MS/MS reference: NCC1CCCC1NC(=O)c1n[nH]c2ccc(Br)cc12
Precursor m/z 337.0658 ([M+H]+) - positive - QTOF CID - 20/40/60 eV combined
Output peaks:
strong (> 30 %):
320.040 [C14H15BrN3O+],222.951 [C8H4BrN2O+]
medium (5–30 %):
337.066 [C14H18BrN4O+],239.977 [C8H7BrN3O+],194.956 [C7H4BrN2+],167.945,116.038 [C7H4N2+],81.071 [C6H9+]
weak (≤ 5 %):
251.977 [C9H7BrN3O+],221.967 [C8H5BrN3+],166.950
Ion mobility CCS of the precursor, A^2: 177.9
